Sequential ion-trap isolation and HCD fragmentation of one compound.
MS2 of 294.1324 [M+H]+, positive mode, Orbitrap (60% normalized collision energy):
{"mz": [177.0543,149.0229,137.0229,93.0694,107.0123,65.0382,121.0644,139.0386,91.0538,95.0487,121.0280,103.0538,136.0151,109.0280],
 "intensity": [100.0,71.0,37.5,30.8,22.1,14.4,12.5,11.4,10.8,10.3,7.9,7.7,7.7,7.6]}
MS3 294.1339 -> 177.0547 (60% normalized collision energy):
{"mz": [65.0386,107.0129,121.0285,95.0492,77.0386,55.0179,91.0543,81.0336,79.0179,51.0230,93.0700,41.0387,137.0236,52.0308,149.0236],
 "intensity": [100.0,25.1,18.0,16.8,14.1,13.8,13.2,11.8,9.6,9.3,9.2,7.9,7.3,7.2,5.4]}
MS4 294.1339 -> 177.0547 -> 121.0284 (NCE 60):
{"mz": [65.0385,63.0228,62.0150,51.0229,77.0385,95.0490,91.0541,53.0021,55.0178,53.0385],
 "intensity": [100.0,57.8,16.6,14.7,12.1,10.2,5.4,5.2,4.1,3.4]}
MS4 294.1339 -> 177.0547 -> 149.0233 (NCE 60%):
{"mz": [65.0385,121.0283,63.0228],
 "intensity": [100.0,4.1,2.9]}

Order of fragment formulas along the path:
C15H20NO5+ -(C5H11NO2)-> C10H9O3+ -(C3H4O)-> C7H5O2+
C15H20NO5+ -(C5H11NO2)-> C10H9O3+ -(C2H4)-> C8H5O3+
Assigned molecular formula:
C15H19NO5
What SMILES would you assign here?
CC(C)C(NC(=O)c1ccc2c(c1)OCCCO2)C(=O)O
